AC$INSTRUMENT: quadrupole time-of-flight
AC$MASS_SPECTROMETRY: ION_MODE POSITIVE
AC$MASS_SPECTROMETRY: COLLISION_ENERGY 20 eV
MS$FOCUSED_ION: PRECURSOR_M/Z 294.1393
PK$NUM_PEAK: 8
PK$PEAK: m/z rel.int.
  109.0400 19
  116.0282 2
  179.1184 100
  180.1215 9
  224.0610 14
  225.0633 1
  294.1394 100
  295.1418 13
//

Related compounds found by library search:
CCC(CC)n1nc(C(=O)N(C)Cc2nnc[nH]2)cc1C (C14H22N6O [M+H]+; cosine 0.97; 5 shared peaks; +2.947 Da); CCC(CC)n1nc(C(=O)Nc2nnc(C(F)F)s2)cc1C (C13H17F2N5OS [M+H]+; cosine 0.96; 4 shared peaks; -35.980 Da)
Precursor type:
[M+H]+
Candidate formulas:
C14H25Cl2NO (+2.4 ppm), C18H16FN3 (-2.7 ppm), C13H19N5OS (+3.4 ppm), C8H19F4N5S (+7.8 ppm), C17H21ClFN (-9.0 ppm); 23 CHNOPSFCl formulas within 10 ppm
MolecularFormula:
C13H19N5OS
Peak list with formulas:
224.0610 C8H10N5OS+; 179.1184 C10H15N2O+; 109.0400 C5H5N2O+
Which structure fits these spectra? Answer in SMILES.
CCC(CC)n1nc(C(=O)Nc2nnc(C)s2)cc1C
